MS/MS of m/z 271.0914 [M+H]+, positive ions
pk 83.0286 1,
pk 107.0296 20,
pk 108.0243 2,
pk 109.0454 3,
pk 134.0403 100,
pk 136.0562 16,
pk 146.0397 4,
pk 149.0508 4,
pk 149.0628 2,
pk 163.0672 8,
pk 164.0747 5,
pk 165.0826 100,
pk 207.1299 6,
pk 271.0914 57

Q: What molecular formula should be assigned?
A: C12H15FN2O2S
Q: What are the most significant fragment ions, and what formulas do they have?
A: 165.0826 C9H10FN2+; 134.0403 C8H5FN+; 107.0296 C7H4F+
Q: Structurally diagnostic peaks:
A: 109.0454 = fluorobenzyl
Q: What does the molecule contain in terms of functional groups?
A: nitrile; sulfonamide; benzene ring; aryl fluoride
Q: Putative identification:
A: N-[(2-cyano-4-fluorophenyl)methyl]-N-methylpropane-1-sulfonamide
Q: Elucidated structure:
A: S(=O)(=O)(CCC)N(C)Cc1ccc(F)cc1C#N
Q: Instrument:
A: Bruker timsTOF Pro 2
Q: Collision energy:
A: stepped 20/40/60 eV
Q: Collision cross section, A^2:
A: 156.6
